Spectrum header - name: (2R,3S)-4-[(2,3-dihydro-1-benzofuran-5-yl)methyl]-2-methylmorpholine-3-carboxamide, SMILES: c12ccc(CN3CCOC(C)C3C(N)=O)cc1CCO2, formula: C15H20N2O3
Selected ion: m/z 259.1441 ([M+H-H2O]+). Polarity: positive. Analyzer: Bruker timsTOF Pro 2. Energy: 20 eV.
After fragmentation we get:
(95.013 330)(C5H3O2+) (148.113 247)(C10H14N+) (214.087 999)(C13H12NO2+) (259.146 143)(C15H19N2O2+)
Ion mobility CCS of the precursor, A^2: 161.4
